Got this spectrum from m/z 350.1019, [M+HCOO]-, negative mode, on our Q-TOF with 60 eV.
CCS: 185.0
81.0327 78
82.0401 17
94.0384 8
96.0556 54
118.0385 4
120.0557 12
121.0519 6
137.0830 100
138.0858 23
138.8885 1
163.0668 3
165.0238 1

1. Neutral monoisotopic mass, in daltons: 305.1043
2. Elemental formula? C14H16ClN5O
3. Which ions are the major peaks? 137.0830 C6H9N4-, 120.0557 C6H6N3-, 96.0556 C4H6N3-, 82.0401 C3H4N3-, 81.0327 C5H5O-
4. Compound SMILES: O=C(NCc1cccc(Cl)c1)NC1CCc2ncnn2C1
5. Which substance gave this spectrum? 1-[(3-chlorophenyl)methyl]-3-{5H,6H,7H,8H-[1,2,4]triazolo[1,5-a]pyridin-6-yl}urea
